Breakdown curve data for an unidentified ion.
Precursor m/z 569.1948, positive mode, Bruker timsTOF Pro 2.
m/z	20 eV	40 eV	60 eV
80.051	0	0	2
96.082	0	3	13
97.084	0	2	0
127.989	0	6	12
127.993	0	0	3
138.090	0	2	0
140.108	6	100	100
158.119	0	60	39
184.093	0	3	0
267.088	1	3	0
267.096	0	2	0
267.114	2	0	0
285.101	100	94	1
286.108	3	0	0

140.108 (C8H14NO+) becomes the base peak at high energy, while 285.101 (C13H18ClN2O3+) holds that role at low energy.
adduct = [2M+H]+
fragments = 285.101 C13H18ClN2O3+; 158.119 C8H16NO2+; 140.108 C8H14NO+; 127.989 C5H3ClNO+; 96.082 C6H10N+
formula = C13H17ClN2O3
smiles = O=C(O)CCC1CCCN(C(=O)c2cc(Cl)c[nH]2)C1
